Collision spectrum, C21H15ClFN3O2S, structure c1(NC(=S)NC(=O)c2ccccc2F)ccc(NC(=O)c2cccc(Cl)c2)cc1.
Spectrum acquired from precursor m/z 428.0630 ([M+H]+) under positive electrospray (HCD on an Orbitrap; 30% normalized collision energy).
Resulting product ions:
high (>30%): m/z 140.050 [C7H7FNO+]
mid (5-30%): m/z 110.989	123.023	247.063 [C13H12ClN2O+]	289.020 [C14H10ClN2OS+]
low (<5%): m/z 138.994 [C7H4ClO+]
